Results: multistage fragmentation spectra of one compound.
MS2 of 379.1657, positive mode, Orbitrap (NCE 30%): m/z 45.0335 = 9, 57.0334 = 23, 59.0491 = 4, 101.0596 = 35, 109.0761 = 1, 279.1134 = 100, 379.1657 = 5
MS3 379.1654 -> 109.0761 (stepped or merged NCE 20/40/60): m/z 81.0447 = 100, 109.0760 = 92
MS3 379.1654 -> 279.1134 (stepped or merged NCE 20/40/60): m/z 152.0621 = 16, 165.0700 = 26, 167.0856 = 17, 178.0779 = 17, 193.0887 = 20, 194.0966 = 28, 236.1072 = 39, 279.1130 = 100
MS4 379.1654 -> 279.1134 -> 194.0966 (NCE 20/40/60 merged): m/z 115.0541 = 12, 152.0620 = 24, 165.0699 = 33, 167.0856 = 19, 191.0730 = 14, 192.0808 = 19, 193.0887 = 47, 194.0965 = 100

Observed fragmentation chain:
C22H23N2O4+ -(C16H14O4)-> C6H9N2+
C22H23N2O4+ -(C5H8O2)-> C17H15N2O2+
Which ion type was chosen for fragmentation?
[M+H]+
Composition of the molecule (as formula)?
C22H22N2O4
Top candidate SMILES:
O=c1nc(OCC2COCCO2)cc2n1CCc1cc(C#CC3CC3)ccc1-2
